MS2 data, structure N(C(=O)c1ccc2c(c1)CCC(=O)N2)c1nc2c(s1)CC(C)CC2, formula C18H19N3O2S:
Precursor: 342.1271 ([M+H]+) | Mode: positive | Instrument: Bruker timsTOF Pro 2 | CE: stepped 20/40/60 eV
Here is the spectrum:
[91.0547,5]
[104.0500,3]
[117.0579,5]
[118.0658,18]
[146.0607,13]
[169.0800,2]
[174.0559,100]
[342.1282,30]
